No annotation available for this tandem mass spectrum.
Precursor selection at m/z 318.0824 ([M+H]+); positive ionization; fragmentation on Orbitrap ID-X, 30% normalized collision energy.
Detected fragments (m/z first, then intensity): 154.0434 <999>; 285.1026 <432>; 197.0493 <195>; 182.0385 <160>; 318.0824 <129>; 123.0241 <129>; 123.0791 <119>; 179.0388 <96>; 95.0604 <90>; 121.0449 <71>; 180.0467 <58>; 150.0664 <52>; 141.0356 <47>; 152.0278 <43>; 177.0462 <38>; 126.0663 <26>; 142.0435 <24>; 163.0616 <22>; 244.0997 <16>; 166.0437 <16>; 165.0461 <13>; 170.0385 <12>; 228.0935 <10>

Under [M+H]+, neutral M equals 318.0824 - 1.0073 = 317.0751 Da.
At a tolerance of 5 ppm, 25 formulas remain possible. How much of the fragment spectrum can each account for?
C14H12FN5OS +1.5 ppm, 100%
C11H13F2N5O2S -2.1 ppm, 83%
C13H14ClF2N3O2 +2.7 ppm, 81%
The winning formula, C14H12FN5OS, shows a +1.5 ppm deviation and RDBE 11.
Peak-by-peak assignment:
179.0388 C7H7N4S+, loss of C7H6FNO
177.0462 C9H6FN2O+, loss of C5H7N3S
154.0434 C6H8N3S+, loss of C8H5FN2O
152.0278 C6H6N3S+, loss of C8H7FN2O
141.0356 C5H7N3S+, loss of C9H6FN2O
95.0604 C5H7N2+, loss of C9H6FN3OS
For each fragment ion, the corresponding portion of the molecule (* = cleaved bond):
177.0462 *Cc1nnc(-c2ccc(F)cc2)o1
154.0434 *CSc1nc(C)cc(N)n1
152.0278 *CSc1nc(C)cc(N)n1
141.0356 *Sc1nc(C)cc(N)n1
Verdict: c1(CSc2nc(C)cc(N)n2)nnc(-c2ccc(F)cc2)o1 (formula C14H12FN5OS).
